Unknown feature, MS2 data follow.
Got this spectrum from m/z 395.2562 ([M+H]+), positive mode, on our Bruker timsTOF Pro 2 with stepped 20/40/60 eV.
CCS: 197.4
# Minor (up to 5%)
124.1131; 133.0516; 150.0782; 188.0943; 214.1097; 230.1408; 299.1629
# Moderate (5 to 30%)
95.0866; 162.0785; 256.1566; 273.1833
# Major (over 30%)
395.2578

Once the [M+H]+ adduct is accounted for, M = 395.2562 - 1.0073 = 394.2489 Da.
The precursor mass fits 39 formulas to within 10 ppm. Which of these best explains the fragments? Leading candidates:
C19H31FN6O2 -0.8 ppm, 100%
C22H30N6O +2.1 ppm, 100%
C20H35N4O2P -2.1 ppm, 100%
Coverage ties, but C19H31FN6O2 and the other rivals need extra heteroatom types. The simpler C22H30N6O is right (+2.1 ppm; RDBE 11).
Identify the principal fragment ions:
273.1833 C14H21N6+, loss of C8H10O
256.1566 C14H18N5+, loss of C8H13NO
214.1097 C11H12N5+, loss of C11H19NO
162.0785 C7H8N5+, loss of C15H23NO
95.0866 C7H11+, loss of C15H20N6O
The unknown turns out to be 2-(cyclohex-1-en-1-yl)-N-[1-(1-{1-methyl-1H-pyrazolo[3,4-d]pyrimidin-4-yl}piperidin-4-yl)cyclopropyl]acetamide; its formula is C22H30N6O and its SMILES is C1C=C(CC(=O)NC2(C3CCN(c4ncnc5c4cnn5C)CC3)CC2)CCC1.
